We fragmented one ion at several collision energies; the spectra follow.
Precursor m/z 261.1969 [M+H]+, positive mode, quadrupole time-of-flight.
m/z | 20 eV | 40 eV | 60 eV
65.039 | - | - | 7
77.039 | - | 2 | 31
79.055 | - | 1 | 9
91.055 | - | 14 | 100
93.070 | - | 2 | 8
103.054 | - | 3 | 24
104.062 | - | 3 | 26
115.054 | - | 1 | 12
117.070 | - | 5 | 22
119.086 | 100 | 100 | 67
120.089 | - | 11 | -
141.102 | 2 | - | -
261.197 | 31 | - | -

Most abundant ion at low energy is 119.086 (C9H11+); at high energy it is 91.055 (C7H7+).
Fragments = 119.086 C9H11+, 117.070 C9H9+, 115.054 C9H7+, 104.062 C8H8+, 103.054 C8H7+, 91.055 C7H7+, 77.039 C6H5+
Formula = C16H24N2O
Smiles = Cc1cccc(C)c1CNC1CCCCC1C(N)=O
Name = 2-{[(2,6-dimethylphenyl)methyl]amino}cyclohexane-1-carboxamide
